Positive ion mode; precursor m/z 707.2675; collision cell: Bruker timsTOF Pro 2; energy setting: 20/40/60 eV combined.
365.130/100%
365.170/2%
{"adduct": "[2M+Na]+", "formula": "C19H22N2O2S"}
